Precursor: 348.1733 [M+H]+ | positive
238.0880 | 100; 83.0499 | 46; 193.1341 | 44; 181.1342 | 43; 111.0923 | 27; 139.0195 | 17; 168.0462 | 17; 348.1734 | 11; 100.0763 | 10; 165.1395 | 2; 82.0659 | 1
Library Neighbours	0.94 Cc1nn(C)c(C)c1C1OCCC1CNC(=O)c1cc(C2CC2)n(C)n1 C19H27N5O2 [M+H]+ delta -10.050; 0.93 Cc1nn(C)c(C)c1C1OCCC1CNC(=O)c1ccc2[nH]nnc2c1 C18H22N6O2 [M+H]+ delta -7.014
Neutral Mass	347.1645
Formula	C18H22FN3O3
Rdbe	9
Groups	amide, phenol, benzene ring, pyrazole, aryl fluoride
Smiles	Cc1nn(C)c(C)c1C1OCCC1CNC(=O)c1ccc(F)cc1O
Instrument	Bruker timsTOF Pro 2
Collision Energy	20 eV
